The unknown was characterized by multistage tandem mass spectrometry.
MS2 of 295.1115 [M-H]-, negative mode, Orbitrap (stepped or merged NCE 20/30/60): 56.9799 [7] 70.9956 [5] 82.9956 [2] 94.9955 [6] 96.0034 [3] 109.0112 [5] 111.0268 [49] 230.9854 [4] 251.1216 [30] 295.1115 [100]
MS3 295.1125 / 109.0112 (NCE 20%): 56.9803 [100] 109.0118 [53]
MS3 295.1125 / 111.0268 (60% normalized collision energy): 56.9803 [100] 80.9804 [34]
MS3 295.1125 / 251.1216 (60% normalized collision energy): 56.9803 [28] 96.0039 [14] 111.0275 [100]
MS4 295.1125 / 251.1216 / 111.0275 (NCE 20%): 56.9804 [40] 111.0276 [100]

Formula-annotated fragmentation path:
C14H19N2O3S-, minus C8H14N2O3 gives C6H5S-
C14H19N2O3S-, minus C8H12N2O3 gives C6H7S-
C14H19N2O3S-, minus CO2 gives C13H19N2OS-, minus C7H12N2O gives C6H7S-
Q: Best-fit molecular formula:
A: C14H20N2O3S
Q: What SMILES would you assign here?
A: CCc1ccc(C(=O)N2CCCN(CC(=O)O)CC2)s1
